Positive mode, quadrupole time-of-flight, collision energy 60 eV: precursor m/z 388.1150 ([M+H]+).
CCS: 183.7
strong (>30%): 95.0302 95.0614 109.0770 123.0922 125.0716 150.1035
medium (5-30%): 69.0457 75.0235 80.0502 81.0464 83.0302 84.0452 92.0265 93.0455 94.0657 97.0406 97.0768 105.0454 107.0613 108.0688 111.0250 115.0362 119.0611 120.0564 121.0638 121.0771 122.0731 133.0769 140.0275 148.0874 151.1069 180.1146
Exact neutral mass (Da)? 387.1064. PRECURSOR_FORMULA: C16H20F2N3O4S+. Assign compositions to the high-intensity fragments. 123.0922 C7H11N2+, 115.0362 C6H5F2+, 97.0768 C5H9N2+, 84.0452 C4H6NO+, 69.0457 C3H5N2+. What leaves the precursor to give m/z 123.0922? C9H9F2NO4S. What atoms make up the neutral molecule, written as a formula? C16H19F2N3O4S. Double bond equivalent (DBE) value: 8. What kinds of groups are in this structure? sulfonamide; benzene ring; morpholine; pyrazole. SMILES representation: CCn1cc(C2CN(S(=O)(=O)c3ccccc3OC(F)F)CCO2)cn1.
